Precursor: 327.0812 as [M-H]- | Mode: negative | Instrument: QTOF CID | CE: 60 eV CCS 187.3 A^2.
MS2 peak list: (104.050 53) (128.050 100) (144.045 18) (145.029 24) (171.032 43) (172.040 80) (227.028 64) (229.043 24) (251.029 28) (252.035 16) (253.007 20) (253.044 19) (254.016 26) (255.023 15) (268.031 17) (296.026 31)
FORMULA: C17H16N2O3S
SMILES: COc1cc(C=C(C)c2nc3sccc3c(=O)[nH]2)cc(OC)c1
